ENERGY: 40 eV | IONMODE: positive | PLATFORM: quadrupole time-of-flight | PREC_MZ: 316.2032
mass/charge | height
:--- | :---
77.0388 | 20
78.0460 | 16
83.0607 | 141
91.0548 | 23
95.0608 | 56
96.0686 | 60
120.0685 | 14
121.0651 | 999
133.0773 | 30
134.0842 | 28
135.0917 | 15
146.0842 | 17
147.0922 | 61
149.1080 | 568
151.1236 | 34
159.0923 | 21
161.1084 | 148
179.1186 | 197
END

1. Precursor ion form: [M+H]+
2. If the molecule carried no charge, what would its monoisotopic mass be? 315.1947
3. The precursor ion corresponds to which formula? C18H26N3O2+
4. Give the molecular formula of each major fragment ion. 179.1186 C10H15N2O+; 161.1084 C10H13N2+; 149.1080 C9H13N2+; 147.0922 C9H11N2+; 121.0651 C8H9O+; 96.0686 C5H8N2+; 95.0608 C5H7N2+; 83.0607 C4H7N2+
5. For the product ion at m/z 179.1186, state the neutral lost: C8H11NO
6. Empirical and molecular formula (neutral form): C18H25N3O2
7. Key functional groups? methoxy; secondary amine; benzene ring; imidazole
8. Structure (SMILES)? COc1ccc(CNC(c2nccn2C)C2CCOCC2)cc1
